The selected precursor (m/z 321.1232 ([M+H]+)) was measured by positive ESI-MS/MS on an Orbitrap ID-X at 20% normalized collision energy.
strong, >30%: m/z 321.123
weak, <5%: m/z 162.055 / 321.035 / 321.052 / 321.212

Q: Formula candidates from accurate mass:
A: C19H16N2O3 (-0.5 ppm), C14H25ClN2S2 (+3.6 ppm), C8H18F2N4O7 (+4.9 ppm); 29 CHNOPSFCl formulas within 5 ppm
Q: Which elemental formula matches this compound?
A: C19H16N2O3
Q: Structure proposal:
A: Cc1nc(=O)c(-c2ccccc2)c(C)n1-c1cccc(C(=O)O)c1
